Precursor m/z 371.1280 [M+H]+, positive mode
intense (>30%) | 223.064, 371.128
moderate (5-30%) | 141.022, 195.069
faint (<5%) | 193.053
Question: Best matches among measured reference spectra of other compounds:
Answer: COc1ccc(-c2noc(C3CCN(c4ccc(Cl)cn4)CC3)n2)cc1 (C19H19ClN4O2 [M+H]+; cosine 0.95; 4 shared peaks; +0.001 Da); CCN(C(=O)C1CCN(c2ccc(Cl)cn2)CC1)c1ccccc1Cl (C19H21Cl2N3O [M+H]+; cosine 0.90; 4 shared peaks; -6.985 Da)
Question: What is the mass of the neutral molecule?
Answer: 370.1197
Question: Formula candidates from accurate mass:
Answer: C19H19ClN4O2 (+2.9 ppm), C15H17F3N6S (+5.3 ppm), C16H29Cl2O3P (-6.5 ppm); 116 CHNOPSFCl formulas within 10 ppm
Question: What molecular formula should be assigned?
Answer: C19H19ClN4O2
Question: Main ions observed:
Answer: 195.069 C10H12ClN2+, 141.022 C6H6ClN2+
Question: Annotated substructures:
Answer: methoxy, benzene ring, pyridine, piperidine, aryl chloride
Question: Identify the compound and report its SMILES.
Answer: COc1ccccc1-c1noc(C2CCN(c3ccc(Cl)cn3)CC2)n1
Question: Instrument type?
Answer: Bruker timsTOF Pro 2
Question: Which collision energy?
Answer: 20 eV
Question: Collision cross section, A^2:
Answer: 176.5
